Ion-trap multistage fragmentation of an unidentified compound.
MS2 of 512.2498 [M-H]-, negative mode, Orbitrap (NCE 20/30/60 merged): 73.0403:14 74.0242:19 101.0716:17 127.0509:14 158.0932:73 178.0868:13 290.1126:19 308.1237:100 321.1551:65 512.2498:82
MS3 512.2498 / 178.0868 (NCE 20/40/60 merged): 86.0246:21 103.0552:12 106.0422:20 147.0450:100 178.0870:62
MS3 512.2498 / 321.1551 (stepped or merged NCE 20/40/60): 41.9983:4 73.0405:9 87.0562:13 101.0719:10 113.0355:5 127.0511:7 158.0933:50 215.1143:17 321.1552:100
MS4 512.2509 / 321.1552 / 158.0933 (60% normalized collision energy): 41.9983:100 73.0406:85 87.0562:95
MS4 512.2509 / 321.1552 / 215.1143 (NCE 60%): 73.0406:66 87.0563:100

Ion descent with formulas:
C26H34N5O6-, minus C16H22N4O4 gives C10H12NO2-
C26H34N5O6-, minus C11H13NO2 gives C15H21N4O4-, minus C9H9NO2 gives C6H12N3O2-
C26H34N5O6-, minus C11H13NO2 gives C15H21N4O4-, minus C7H6O gives C8H15N4O3-
FORMULA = C26H35N5O6
NAME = DAMGO
SMILES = CC(NC(=O)C(N)Cc1ccc(O)cc1)C(=O)NCC(=O)N(C)C(Cc1ccccc1)C(=O)NCCO
